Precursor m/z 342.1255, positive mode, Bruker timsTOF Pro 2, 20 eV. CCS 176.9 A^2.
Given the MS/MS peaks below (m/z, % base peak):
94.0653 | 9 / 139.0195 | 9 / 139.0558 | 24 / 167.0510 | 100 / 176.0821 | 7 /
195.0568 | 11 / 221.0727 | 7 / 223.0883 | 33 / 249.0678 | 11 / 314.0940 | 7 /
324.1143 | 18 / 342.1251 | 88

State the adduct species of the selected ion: [M+H]+
What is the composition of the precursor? C18H17FN3O3+
Assign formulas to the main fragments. 324.1143 C18H15FN3O2+; 314.0940 C16H13FN3O3+; 249.0678 C12H10FN2O3+; 223.0883 C11H12FN2O2+; 195.0568 C9H8FN2O2+; 176.0821 C9H10N3O+; 139.0558 C8H8FO+; 94.0653 C6H8N+
What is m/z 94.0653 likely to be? C6H8N+
Provide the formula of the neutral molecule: C18H16FN3O3
Equivalents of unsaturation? 12
What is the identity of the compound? 2-[5-(2-ethoxy-3-fluorophenyl)-1,2,4-oxadiazol-3-yl]-N-phenylacetamide
Inferred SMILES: CCOc1c(F)cccc1-c1nc(CC(=O)Nc2ccccc2)no1
